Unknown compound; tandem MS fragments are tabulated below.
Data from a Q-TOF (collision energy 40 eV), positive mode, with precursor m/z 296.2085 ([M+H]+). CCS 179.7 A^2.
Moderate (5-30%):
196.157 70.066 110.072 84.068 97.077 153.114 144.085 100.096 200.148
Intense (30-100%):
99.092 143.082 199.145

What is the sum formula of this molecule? C14H25N5O2. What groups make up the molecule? tertiary amine; carbamate; piperazine. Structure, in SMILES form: CCc1nc(CN2CCN(C(=O)OCC(C)C)CC2)n[nH]1.
